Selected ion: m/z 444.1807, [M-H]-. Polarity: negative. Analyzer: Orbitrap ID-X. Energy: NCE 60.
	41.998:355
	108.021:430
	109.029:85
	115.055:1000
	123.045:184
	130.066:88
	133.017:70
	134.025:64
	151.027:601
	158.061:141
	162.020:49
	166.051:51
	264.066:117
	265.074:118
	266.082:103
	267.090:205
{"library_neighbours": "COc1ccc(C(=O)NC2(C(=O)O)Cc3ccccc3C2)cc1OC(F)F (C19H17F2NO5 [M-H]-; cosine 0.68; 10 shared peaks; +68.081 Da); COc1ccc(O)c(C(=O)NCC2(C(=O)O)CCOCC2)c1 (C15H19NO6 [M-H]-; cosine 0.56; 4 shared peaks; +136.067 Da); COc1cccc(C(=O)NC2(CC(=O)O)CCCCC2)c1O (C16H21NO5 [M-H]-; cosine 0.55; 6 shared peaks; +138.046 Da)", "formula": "C27H27NO5", "fragments": "267.090 C16H13NO3-, 115.055 C9H7-, 41.998 CNO-", "diagnostic_ions": "41.998 = cyanate", "smiles": "COc1ccc(C(=O)NC2(C(=O)O)Cc3ccccc3C2)cc1OCCc1cccc(C)c1"}
